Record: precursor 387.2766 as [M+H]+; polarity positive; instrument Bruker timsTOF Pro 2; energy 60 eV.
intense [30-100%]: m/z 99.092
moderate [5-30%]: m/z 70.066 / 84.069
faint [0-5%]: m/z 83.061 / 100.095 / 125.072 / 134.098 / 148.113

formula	C22H34N4O2
smiles	Cc1cccc(NC(=O)CN2CCN(C(=O)NC3CCC(C)CC3)CC2)c1C
